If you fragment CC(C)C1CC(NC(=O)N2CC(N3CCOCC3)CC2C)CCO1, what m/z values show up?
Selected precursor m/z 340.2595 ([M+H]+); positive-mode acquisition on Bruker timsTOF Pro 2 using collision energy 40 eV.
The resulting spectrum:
big peaks: 129.1026 [C6H13N2O+], 155.0819 [C7H11N2O2+]
mid-size peaks: 112.0762 [C6H10NO+]
small peaks: 84.0813 [C5H10N+], 86.0605 [C4H8NO+], 100.0762 [C5H10NO+], 109.1013 [C8H13+], 171.1496 [C9H19N2O+], 197.1288 [C10H17N2O2+]
